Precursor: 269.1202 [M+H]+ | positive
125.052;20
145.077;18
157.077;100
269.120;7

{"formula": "C15H13FN4", "fragments": "157.077 C10H9N2+; 145.077 C9H9N2+; 125.052 C6H6FN2+", "rdbe": "11", "smiles": "Fc1ccc(NCc2ccc(-n3cccn3)cc2)nc1", "instrument": "Bruker timsTOF Pro 2", "collision_energy": "20 eV", "ccs": "162.7"}
